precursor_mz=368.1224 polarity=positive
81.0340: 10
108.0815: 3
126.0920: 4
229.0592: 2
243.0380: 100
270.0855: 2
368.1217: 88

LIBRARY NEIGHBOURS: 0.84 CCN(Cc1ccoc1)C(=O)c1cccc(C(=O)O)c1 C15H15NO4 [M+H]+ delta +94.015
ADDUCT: [M+H]+
NEUTRAL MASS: 367.1144
FORMULA: C17H16F3N3O3
SMILES: CCN(Cc1ccoc1)C(=O)c1ccc2[nH]c(=O)n(CC(F)(F)F)c2c1
INSTRUMENT: Bruker timsTOF Pro 2
COLLISION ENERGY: 20 eV
CCS: 181.3
